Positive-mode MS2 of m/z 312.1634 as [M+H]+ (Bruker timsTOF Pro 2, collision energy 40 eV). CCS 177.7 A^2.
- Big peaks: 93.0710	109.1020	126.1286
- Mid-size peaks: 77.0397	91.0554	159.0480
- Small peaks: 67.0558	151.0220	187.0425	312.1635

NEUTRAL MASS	311.1555
PRECURSOR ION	C16H26NO3S+
FRAGMENTS	126.1286 C8H16N+, 109.1020 C8H13+, 93.0710 C7H9+
FORMULA	C16H25NO3S
RDBE	5
SMILES	O=C(NCC1CC2CCC1C2)C1CC12CCS(=O)(=O)CC2
